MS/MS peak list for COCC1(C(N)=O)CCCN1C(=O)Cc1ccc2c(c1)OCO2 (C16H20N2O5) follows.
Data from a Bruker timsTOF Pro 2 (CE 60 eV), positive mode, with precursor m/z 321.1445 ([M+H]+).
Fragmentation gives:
dominant | 77.0380 [C6H5+] / 82.0654 [C5H8N+] / 114.0917 [C6H12NO+] / 135.0447 [C8H7O2+]
intermediate | 67.0401 [C4H5N+] / 86.0609 [C4H8NO+] / 105.0331 [C7H5O+]
minor | 70.0663 [C4H8N+] / 79.0538 [C6H7+] / 80.0494 [C5H6N+] / 84.0793 [C5H10N+] / 85.0631 / 105.0665
Collision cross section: 170.7
